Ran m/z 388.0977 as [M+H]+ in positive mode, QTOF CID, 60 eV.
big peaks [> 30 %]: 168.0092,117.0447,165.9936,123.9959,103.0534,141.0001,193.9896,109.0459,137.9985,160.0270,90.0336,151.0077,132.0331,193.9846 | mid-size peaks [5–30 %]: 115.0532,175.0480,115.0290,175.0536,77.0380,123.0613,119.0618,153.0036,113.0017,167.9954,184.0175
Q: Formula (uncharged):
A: C18H15ClFN5O2
Q: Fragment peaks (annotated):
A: 123.0613 C8H8F+; 115.0532 C9H7+; 109.0459 C7H6F+; 103.0534 C8H7+; 77.0380 C6H5+
Q: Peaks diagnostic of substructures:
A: 109.0459 = fluorobenzyl, 77.0380 = phenyl
Q: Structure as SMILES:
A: COc1cc(-n2cnnn2)c(Cl)cc1C(=O)NC1CC1c1cccc(F)c1
